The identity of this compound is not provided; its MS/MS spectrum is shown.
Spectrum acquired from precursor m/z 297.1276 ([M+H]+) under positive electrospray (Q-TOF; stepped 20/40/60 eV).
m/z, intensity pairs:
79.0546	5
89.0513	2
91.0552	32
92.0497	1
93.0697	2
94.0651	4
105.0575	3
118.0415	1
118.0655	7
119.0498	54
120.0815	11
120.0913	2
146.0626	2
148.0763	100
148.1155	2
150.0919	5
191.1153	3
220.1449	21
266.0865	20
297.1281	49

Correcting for [M+H]+, the parent compound comes out at 297.1276 - 1.0073 = 296.1203 Da.
The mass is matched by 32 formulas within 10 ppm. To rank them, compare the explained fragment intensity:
C14H20N2O3S +2.9 ppm, 97%
C14H18ClFN4 -0.3 ppm, 90%
C12H14F2N6O +2.1 ppm, 90%
C14H20N2O3S (+2.9 ppm, RDBE 6) gives the best fit to the product ions.
Interpretation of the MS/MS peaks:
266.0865 C13H16NO3S+, loss of methylamine (CH5N)
150.0919 C9H12NO+, loss of C5H9NO2S
148.0763 C9H10NO+, loss of C5H11NO2S
120.0815 C8H10N+, loss of C6H11NO3S
119.0498 C8H7O+, loss of C6H14N2O2S
118.0655 C8H8N+, loss of C6H13NO3S
94.0651 C6H8N+, loss of C8H13NO3S
91.0552 C7H7+, loss of C7H14N2O3S; benzyl/tropylium
79.0546 C6H7+, loss of C8H14N2O3S
Identified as CNC(=O)c1cccc(CN2CCCS(=O)(=O)CC2)c1 (molecular formula C14H20N2O3S).
